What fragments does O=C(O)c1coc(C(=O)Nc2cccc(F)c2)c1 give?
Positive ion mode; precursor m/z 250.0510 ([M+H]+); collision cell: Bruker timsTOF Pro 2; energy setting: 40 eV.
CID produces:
+++ (above 30% of base peak) at m/z 139.0032,92.9975.
++ (5-30%) at m/z 120.9923,111.0087,110.0403,95.0292,95.0131.
CCS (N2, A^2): 153.0
